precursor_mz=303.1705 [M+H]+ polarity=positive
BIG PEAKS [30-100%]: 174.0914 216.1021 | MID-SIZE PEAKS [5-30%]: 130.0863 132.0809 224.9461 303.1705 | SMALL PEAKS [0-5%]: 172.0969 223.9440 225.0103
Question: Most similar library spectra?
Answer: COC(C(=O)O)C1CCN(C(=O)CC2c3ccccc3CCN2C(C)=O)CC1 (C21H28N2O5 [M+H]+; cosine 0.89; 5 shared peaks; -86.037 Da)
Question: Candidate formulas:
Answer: C8H24FN6O3P (+0.2 ppm), C17H22N2O3 (+0.6 ppm), C10H22N8OS (-1.7 ppm), C14H26ClF3O (+2.6 ppm); 13 CHNOPSFCl formulas within 5 ppm
Question: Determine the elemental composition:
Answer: C17H22N2O3
Question: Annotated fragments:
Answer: 216.1021 C13H14NO2+, 174.0914 C11H12NO+, 130.0863 C6H12NO2+
Question: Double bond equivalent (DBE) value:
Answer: 8
Question: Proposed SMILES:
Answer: CC(=O)N1CCc2ccccc2C1CC(=O)N1CC(C)(O)C1
Question: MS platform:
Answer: Orbitrap ID-X
Question: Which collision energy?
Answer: NCE 15
